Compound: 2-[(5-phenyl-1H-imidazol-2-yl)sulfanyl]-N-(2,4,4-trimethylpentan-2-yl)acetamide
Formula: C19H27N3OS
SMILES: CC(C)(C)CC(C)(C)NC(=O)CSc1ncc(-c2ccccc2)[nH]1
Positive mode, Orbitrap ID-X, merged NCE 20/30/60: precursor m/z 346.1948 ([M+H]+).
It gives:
tall (over 30%): [175.032 [C9H7N2S+], 217.043 [C11H9N2OS+], 234.069 [C11H12N3OS+], 346.194 [C19H28N3OS+]]
medium (5 to 30%): [57.070 [C4H9+], 117.057, 141.069, 189.048 [C10H9N2S+]]
